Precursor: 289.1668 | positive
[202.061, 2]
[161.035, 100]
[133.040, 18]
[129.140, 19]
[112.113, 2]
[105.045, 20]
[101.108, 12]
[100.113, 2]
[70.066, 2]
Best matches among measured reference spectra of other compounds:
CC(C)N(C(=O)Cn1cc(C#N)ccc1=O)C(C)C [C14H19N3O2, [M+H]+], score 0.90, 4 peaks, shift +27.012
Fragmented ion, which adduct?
[M+H]+
Which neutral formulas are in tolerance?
C15H20N4O2 (+3.1 ppm), C15H28OS2 (+4.7 ppm), C14H24O6 (+7.8 ppm), C8H17FN10O (+8.5 ppm); 16 CHNOPSFCl formulas within 10 ppm
Which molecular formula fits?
C15H20N4O2
Annotated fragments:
161.035 C8H5N2O2+; 133.040 C7H5N2O+; 129.140 C7H17N2+; 105.045 C6H5N2+; 101.108 C5H13N2+
Best-matching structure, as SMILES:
C1NCCC1N(CCC)C(=O)c1cccc2[nH]c(=O)[nH]c12
Record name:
2-oxo-N-propyl-N-(pyrrolidin-3-yl)-2,3-dihydro-1H-1,3-benzodiazole-4-carboxamide
Which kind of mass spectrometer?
Bruker timsTOF Pro 2
Energy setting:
40 eV
CCS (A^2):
174.9
